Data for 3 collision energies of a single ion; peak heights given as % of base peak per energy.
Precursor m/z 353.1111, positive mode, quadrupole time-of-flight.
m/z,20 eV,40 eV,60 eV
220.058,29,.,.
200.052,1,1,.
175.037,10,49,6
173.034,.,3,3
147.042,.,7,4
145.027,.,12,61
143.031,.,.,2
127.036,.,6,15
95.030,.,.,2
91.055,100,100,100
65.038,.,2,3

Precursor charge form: [M+H]+
For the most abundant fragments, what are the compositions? 220.058 C9H9F3NO2+, 175.037 C8H6F3O+, 145.027 C7H4F3+, 127.036 C7H5F2+, 91.055 C7H7+
Based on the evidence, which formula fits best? C17H15F3N2O3
Output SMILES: O=C(COc1cccc(C(F)(F)F)c1)NC(=O)NCc1ccccc1
